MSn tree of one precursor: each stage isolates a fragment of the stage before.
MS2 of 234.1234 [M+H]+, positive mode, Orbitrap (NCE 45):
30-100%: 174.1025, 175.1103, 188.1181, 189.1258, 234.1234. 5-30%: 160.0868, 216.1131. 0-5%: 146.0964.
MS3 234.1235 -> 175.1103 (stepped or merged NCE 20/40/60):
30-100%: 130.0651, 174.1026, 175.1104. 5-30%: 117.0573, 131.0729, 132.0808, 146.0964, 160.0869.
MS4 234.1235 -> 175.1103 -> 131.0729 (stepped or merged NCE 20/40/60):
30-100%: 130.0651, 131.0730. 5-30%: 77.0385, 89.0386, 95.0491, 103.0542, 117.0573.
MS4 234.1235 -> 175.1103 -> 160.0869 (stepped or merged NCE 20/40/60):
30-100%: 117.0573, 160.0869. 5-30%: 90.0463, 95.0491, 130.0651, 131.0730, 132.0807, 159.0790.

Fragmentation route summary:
C12H16N3O2+ -(C2H3O2)-> C10H13N3+ -(CH4N2)-> C9H9N+
C12H16N3O2+ -(C2H3O2)-> C10H13N3+ -(CH3)-> C9H10N3+
{"formula": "C12H15N3O2", "smiles": "Cc1nc2c(c(C)nn2C)c(C)c1CC(=O)O", "name": "2-{tetramethyl-1H-pyrazolo[3,4-b]pyridin-5-yl}acetic acid"}
